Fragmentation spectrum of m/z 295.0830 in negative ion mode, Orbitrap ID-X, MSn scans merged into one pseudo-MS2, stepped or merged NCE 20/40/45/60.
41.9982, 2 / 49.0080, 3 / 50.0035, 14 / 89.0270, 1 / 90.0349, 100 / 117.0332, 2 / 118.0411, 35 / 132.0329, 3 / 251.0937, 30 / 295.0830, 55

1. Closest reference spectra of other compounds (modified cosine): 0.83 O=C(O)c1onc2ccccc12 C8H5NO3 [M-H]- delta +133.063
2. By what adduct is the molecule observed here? [M-H]-
3. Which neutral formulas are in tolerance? C7H13F5N4O3 (-1.7 ppm), C15H12N4O3 (-2.2 ppm), C12H21FO3S2 (-4.5 ppm); 21 CHNOPSFCl formulas within 5 ppm
4. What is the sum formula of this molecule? C15H12N4O3
5. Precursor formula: C15H11N4O3-
6. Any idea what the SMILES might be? O=C(O)c1cccc(CNC(=O)c2ccc3n[nH]nc3c2)c1
